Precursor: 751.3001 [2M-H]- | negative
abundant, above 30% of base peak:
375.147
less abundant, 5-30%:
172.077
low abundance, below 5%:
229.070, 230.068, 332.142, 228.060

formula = C21H20N4O3
precursor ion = C42H39N8O6-
fragments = 375.147 C21H19N4O3-, 172.077 C11H10NO-
smiles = Cn1cc(-n2cc(C(=O)N3Cc4ccc(O)cc4C4(CC4)C3)ccc2=O)cn1
instrument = Bruker timsTOF Pro 2
collision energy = 20/40/60 eV combined
ccs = 264.3
